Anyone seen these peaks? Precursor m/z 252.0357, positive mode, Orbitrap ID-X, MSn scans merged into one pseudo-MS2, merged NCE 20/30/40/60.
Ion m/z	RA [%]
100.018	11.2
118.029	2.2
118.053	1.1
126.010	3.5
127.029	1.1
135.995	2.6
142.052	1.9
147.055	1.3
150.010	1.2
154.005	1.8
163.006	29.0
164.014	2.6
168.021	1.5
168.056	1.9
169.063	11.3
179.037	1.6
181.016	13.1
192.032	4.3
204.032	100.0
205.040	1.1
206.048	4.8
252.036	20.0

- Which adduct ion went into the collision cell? [M+H-H2O]+
- Predicted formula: C11H12ClN3OS
- SMILES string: C[S+]([O-])CCNc1ccc2cc(Cl)cnc2n1
